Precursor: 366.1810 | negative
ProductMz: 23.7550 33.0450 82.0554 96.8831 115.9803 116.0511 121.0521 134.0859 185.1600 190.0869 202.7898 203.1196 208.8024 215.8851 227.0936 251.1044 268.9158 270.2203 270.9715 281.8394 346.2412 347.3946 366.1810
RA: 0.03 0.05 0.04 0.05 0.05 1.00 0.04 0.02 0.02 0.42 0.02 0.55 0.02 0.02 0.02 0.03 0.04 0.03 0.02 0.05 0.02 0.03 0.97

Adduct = [M-H]-
Candidate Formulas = C21H25N3O3 (-3.6 ppm), C9H22F5N9O (+4.2 ppm), C16H33NO4S2 (+8.6 ppm), C11H26ClN9O3 (+9.7 ppm); 47 CHNOPSFCl formulas within 10 ppm
Formula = C21H25N3O3
Fragments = 203.1196 C12H15N2O-, 190.0869 C11H12NO2-, 121.0521 C7H7NO-, 116.0511 C8H6N-, 82.0554 C4H6N2-
Smiles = O=C(NCC(=O)N1CCc2ccccc21)C1CC=CCC1C(=O)NC1CC1
Instrument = Bruker timsTOF Pro 2
Collision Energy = 20/40/60 eV combined
Ccs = 206.9
